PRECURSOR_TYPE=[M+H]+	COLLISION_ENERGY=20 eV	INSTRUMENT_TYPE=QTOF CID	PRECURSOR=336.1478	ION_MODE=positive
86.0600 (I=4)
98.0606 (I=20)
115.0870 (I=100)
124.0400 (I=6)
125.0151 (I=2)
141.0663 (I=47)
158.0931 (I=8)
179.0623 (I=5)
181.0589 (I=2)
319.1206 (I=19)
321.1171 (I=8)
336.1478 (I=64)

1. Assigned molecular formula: C17H22ClN3O2
2. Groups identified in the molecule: amide; urea; benzene ring; pyrrolidine; aryl chloride
3. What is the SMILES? NC(=O)C1CCN(C(=O)NCC2(c3ccc(Cl)cc3)CCC2)C1
